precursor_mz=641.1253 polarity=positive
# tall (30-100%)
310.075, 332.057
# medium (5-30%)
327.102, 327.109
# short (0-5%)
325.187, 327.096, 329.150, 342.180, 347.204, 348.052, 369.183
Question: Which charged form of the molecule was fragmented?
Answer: [2M+Na]+
Question: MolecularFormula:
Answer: C14H15NO5S
Question: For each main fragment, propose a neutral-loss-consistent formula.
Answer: 332.057 C14H15NNaO5S+
Question: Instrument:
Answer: Bruker timsTOF Pro 2
Question: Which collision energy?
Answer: 20 eV
Question: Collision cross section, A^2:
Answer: 237.2
